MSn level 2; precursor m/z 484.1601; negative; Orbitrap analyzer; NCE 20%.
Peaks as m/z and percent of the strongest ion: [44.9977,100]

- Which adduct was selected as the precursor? [M+HCOO]-
- Chemical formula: C23H20F3N5O
- Contained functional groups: amide; aniline nitrogen; nitrile; benzene ring; pyrazole; trifluoromethyl
- Which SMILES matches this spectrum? N#Cc1ccc(N2CCCN(C(=O)c3ccn(-c4cccc(C(F)(F)F)c4)n3)CC2)cc1
